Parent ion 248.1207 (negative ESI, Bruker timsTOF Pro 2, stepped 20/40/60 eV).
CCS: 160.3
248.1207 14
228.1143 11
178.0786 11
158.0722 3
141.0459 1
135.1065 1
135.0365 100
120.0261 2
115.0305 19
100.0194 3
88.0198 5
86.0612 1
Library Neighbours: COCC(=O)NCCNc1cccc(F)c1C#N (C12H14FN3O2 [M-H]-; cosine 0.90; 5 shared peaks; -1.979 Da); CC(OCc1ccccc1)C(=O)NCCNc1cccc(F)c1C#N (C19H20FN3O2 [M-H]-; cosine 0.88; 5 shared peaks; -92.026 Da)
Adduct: [M-H]-
Formula: C13H16FN3O
Precursor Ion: C13H15FN3O-
Smiles: CC(C)C(=O)NCCNc1ccc(C#N)cc1F
